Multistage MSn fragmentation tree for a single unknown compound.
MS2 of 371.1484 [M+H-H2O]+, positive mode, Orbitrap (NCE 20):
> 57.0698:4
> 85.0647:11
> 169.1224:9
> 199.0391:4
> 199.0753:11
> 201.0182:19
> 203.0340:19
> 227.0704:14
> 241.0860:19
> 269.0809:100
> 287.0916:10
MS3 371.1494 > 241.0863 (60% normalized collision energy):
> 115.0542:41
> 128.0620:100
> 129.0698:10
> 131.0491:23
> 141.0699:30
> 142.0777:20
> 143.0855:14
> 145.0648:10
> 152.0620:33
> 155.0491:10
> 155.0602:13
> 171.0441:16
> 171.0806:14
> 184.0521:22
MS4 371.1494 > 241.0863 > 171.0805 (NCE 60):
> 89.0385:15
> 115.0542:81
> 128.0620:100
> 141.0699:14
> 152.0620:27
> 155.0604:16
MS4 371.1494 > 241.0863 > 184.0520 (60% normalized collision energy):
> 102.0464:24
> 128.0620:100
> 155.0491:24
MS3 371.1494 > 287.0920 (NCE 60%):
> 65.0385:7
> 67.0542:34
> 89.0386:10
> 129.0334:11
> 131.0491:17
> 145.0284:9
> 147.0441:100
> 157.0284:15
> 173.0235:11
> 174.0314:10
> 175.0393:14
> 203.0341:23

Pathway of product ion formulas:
C21H23O6+ -(C6H10O3)-> C15H13O3+ -(C3H5O)-> C12H8O2+
C21H23O6+ -(C5H8O)-> C16H15O5+
Question: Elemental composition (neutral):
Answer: C21H24O7
Question: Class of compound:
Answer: Phenylpropanoids and polyketides > Coumarins and derivatives > Furanocoumarins
Question: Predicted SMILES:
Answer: CC(C)CC(=O)OC(COc1c2occc2cc2ccc(=O)oc12)C(C)(C)O
Question: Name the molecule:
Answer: Heraclenol 2'-O-isovalerate
